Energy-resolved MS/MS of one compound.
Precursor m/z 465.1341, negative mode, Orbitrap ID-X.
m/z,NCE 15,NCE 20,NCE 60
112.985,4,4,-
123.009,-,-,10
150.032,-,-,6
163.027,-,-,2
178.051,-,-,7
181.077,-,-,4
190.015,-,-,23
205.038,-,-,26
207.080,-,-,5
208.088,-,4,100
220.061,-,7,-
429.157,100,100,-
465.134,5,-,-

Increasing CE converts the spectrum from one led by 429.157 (C24H21N4O4-) to one led by 208.088 (C13H10N3-).
{"adduct": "[M+Cl]-", "fragments": "429.157 C24H21N4O4-; 208.088 C13H10N3-", "formula": "C24H22N4O4", "smiles": "c1cc(-n2cnc3ccccc32)ccc1NC(=O)CNC(=O)c1ccc(OC)c(OC)c1"}
